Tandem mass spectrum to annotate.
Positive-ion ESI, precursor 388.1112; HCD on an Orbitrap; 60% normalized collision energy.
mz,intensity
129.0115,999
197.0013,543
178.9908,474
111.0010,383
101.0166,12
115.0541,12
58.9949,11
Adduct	[M+H]+
Neutral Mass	387.1041
Precursor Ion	C22H18N3O2S+
Fragments	178.9908 C7H3N2O2S+
Formula	C22H17N3O2S
Rdbe	16
Groups	amide; benzene ring; thiazole; pyrimidine
Smiles	c1ccc(C2CN(C(=O)c3cnc4sccn4c3=O)Cc3ccccc32)cc1
